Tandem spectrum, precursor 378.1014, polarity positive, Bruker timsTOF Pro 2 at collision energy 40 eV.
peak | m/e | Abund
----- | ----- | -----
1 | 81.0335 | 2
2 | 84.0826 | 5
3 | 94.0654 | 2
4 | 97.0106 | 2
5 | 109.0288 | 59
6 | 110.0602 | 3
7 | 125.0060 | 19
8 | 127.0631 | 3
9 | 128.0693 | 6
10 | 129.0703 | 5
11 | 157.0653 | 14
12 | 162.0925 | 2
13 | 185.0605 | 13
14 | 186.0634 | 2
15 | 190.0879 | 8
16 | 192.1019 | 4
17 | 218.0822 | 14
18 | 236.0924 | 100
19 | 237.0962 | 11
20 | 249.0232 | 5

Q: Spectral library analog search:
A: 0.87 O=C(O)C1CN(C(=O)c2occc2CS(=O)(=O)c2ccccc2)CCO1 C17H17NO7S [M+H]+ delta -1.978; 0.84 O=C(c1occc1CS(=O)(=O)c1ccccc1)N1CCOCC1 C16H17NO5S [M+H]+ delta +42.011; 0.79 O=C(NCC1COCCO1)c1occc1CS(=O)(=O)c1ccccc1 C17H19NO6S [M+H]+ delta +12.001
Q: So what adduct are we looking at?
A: [M+H]+
Q: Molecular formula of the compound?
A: C18H19NO6S
Q: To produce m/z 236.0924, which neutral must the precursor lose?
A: C6H6O2S
Q: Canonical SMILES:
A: O=C(O)C1CCCN(C(=O)c2occc2CS(=O)(=O)c2ccccc2)C1
